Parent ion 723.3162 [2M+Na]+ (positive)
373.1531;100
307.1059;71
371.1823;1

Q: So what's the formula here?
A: C21H22N2O3
Q: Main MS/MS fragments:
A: 373.1531 C21H22N2NaO3+, 307.1059 C16H16N2NaO3+
Q: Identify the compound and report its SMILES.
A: COc1cc(C)ccc1Oc1ccc(NC(=O)C2CC3C=CC2C3)cn1
Q: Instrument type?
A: Bruker timsTOF Pro 2
Q: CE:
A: 40 eV
Q: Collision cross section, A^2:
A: 274.4
